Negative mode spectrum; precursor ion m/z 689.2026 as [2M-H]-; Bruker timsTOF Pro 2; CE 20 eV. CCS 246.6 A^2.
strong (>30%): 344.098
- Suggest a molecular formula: C15H20FNO5S
- RDBE: 6
